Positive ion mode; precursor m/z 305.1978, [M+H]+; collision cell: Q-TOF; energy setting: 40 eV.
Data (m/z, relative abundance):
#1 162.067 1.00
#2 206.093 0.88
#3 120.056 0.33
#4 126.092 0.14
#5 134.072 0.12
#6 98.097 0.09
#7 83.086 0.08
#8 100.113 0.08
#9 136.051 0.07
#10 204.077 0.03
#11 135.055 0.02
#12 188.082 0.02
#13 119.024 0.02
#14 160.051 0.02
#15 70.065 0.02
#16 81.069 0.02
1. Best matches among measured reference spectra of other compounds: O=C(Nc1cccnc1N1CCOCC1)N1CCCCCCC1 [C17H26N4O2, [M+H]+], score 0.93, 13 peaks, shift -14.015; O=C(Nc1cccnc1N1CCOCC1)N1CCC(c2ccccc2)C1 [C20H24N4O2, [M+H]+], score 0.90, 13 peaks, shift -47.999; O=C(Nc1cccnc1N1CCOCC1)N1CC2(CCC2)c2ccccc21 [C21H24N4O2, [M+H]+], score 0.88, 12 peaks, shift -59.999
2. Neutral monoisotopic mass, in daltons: 304.1899
3. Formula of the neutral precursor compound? C16H24N4O2
4. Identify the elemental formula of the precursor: C16H25N4O2+
5. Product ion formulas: 206.093 C10H12N3O2+; 162.067 C8H8N3O+; 134.072 C7H8N3+; 126.092 C7H12NO+; 120.056 C6H6N3+
6. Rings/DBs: 7
7. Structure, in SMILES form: O=C(Nc1cccnc1N1CCOCC1)N1CCCCCC1
8. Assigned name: N-[2-(morpholin-4-yl)pyridin-3-yl]azepane-1-carboxamide
